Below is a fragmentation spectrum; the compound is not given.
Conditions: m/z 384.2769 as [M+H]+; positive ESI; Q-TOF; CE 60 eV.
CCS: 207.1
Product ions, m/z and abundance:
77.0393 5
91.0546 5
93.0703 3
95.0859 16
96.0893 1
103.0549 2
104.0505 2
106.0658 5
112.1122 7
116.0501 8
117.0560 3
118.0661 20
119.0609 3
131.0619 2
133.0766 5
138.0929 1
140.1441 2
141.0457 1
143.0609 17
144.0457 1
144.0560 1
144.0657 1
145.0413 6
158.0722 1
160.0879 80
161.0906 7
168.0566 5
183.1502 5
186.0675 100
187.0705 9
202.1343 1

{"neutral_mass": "383.2685", "precursor_ion": "C22H34N5O+", "diagnostic_ions": "77.0393 = phenyl", "formula": "C22H33N5O", "smiles": "n1(C(C)C)nc(-c2ccccc2)cc1NC(=O)NC1CCC(CN(C)C)CC1"}
